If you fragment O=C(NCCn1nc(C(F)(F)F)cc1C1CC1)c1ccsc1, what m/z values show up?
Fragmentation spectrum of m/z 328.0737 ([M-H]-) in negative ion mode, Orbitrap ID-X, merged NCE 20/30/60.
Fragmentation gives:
HIGH [>30%]: 175.048 [C7H6F3N2-]. MID [5-30%]: 107.030 127.036 328.074 [C14H13F3N3OS-]. LOW [<5%]: 155.042.
